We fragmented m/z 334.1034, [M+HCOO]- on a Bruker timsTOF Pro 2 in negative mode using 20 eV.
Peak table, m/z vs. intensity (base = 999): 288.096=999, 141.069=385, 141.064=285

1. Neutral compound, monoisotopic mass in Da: 289.1038
2. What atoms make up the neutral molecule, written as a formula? C12H14F3N3O2
3. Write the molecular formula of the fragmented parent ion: C13H15F3N3O4-
4. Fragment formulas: 288.096 C12H13F3N3O2-
5. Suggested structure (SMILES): FC(F)(F)c1ncccc1C(=O)NCC(=O)NC(C)C
